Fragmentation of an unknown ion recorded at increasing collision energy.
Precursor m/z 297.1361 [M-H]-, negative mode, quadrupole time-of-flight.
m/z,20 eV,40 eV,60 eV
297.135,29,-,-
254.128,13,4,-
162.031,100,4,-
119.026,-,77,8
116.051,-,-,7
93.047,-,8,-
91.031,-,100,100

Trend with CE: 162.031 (C7H4N3O2-) dominant early, 91.031 (C5H3N2-) dominant late.
FRAGMENTS	254.128 C15H16N3O-; 162.031 C7H4N3O2-; 119.026 C6H3N2O-; 91.031 C5H3N2-
FORMULA	C16H18N4O2
SMILES	Cc1ccc(CN(C)C(=O)Nc2cccc(C(N)=O)n2)cc1
NAME	6-({methyl[(4-methylphenyl)methyl]carbamoyl}amino)pyridine-2-carboxamide
